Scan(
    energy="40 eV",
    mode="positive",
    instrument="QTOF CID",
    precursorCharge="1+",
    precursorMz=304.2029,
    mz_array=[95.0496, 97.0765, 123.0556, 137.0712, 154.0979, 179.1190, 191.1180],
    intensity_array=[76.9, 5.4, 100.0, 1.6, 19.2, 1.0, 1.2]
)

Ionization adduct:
[M+H]+
Neutral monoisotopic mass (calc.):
303.1947
What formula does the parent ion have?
C17H26N3O2+
Identify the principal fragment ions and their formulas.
154.0979 C7H12N3O+, 123.0556 C6H7N2O+, 95.0496 C6H7O+
What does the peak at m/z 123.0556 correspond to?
C6H7N2O+
To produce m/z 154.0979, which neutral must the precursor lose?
C10H14O
Neutral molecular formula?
C17H25N3O2
Determine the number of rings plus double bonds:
7
Functional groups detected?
amide; furan; pyrazole
In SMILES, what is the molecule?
o1ccc(CN(C)C(=O)c2cnn(C(C)(C)C)c2CC)c1C
Exam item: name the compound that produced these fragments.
1-tert-butyl-5-ethyl-N-methyl-N-[(2-methylfuran-3-yl)methyl]-1H-pyrazole-4-carboxamide
